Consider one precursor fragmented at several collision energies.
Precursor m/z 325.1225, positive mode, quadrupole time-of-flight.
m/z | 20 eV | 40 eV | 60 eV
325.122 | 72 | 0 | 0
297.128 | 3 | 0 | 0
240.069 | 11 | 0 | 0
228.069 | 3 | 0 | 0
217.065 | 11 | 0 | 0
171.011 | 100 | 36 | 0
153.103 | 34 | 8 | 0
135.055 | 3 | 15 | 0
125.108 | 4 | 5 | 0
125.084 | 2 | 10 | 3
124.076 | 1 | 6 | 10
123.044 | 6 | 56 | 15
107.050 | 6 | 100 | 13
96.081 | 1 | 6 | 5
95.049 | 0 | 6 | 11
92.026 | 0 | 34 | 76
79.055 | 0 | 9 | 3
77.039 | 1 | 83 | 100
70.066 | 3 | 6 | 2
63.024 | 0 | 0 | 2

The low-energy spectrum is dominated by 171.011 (C7H7O3S+), the high-energy spectrum by 77.039 (C6H5+).
1. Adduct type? [M+H]+
2. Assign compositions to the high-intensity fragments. 240.069 C11H14NO3S+, 217.065 C8H13N2O3S+, 171.011 C7H7O3S+, 153.103 C8H13N2O+, 135.055 C7H7N2O+, 125.084 C7H11NO+, 124.076 C7H10NO+, 107.050 C7H7O+
3. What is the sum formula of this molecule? C15H20N2O4S
4. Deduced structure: C=CCN1CCC(N(C)S(=O)(=O)c2ccc(OC)cc2)C1=O
